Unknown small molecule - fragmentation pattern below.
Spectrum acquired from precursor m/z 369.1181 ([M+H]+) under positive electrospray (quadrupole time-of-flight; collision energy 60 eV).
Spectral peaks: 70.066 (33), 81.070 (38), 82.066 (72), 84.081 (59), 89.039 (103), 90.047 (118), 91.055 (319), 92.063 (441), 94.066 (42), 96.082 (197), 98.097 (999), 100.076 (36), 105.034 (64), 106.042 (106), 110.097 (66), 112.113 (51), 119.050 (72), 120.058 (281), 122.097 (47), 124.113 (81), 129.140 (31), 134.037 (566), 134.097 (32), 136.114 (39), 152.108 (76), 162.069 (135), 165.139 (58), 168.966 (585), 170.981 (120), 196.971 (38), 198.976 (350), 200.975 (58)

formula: C17H25BrN2O2
smiles: C1CC(CNC)CN(C(=O)CCOc2ccc(C)cc2Br)C1
